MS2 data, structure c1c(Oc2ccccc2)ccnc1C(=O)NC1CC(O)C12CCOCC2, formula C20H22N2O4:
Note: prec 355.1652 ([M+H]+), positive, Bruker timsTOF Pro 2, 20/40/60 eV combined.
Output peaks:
above 30% of base peak	170.0612	355.1655
5-30%	115.0551	188.0717	197.0721	198.0588	215.0824	337.1552
below 5%	77.0392	91.0548	93.0703	95.0862	123.0817	140.0504	142.0659	152.0503	216.0785	227.0823	319.1456
CCS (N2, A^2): 186.0
